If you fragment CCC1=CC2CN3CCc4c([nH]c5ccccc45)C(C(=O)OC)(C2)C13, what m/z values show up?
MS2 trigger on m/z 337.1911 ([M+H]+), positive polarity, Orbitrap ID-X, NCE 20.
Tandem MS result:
peak_list = [(93.070, 7, "C7H9+"), (144.081, 94, "C10H10N+"), (165.091, 13, "C10H13O2+"), (173.107, 30), (337.191, 100, "C21H25N2O2+")]
